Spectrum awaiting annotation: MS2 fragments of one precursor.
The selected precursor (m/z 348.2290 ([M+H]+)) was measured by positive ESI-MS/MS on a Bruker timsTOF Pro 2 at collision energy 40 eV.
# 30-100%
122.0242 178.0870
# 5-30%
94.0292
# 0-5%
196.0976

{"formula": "C19H29N3O3", "smiles": "CC(C)Cn1cccc(C(=O)N2CC(=O)N(C(C)C)C(C)(C)C2)c1=O"}
